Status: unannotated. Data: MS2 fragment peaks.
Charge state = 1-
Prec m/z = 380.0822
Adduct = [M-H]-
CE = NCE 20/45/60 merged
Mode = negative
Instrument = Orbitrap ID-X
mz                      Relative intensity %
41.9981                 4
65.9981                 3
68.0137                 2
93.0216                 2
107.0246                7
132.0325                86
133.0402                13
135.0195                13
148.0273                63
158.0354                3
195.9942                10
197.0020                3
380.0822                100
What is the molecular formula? C18H15N5O3S
What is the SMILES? O=c1[nH]c2ccc(S(=O)(=O)N3Cc4cnn(-c5ccccc5)c4C3)cc2[nH]1
